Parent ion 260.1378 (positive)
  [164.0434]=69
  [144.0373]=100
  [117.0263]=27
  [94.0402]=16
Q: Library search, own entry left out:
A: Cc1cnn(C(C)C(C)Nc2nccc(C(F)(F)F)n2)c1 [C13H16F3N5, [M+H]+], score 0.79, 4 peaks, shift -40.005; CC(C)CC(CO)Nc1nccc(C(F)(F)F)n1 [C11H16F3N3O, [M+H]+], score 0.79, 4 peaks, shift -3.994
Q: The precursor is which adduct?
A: [M+H]+
Q: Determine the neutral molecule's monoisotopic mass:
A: 259.1296
Q: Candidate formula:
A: C12H16F3N3
Q: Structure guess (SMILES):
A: FC(F)(F)c1ccnc(NC2CCCCCC2)n1
Q: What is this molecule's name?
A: N-cycloheptyl-4-(trifluoromethyl)pyrimidin-2-amine
Q: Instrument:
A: Bruker timsTOF Pro 2
Q: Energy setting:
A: 40 eV
Q: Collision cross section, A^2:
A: 159.9
